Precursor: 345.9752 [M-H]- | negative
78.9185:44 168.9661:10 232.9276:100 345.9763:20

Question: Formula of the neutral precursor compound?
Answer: C12H14BrNO4S
Question: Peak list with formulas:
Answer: 232.9276 C7H6BrO2S-; 168.9661 C7H6Br-; 78.9185 Br-
Question: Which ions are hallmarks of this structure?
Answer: 78.9185 = bromide
Question: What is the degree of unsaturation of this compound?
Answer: 6
Question: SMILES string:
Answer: Cc1ccc(Br)cc1S(=O)(=O)N1CCCC1C(=O)O
Question: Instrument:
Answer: Bruker timsTOF Pro 2
Question: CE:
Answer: 20/40/60 eV combined
Question: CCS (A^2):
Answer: 232.6
